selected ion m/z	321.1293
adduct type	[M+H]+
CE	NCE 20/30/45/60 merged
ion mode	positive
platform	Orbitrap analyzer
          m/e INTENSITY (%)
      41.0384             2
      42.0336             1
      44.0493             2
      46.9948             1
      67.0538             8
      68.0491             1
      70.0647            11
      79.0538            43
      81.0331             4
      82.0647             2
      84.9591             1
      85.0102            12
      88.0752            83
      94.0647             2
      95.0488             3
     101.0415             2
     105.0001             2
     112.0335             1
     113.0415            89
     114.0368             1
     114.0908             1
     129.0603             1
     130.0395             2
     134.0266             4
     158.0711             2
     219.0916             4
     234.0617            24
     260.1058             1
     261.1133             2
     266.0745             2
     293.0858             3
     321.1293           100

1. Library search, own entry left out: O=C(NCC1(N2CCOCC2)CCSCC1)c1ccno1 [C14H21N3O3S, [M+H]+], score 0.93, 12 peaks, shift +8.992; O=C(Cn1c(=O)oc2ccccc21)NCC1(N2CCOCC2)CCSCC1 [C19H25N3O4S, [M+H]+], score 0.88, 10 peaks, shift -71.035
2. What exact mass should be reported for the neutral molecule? 320.1228
3. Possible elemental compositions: C18H18F2O3 (-1.2 ppm), C13H24N2O3S2 (-2.5 ppm), C12H24Cl2F2N2O (-4.2 ppm), C21H20OS (-4.6 ppm); 26 CHNOPSFCl formulas within 5 ppm
4. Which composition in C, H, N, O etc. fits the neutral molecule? C13H24N2O3S2
5. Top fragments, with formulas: 234.0617 C9H16NO2S2+, 113.0415 C6H9S+, 88.0752 C4H10NO+
6. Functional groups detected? tertiary amine, sulfonamide, thioether, morpholine
7. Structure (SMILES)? O=S(=O)(NCC1(N2CCOCC2)CCSCC1)C1CC1
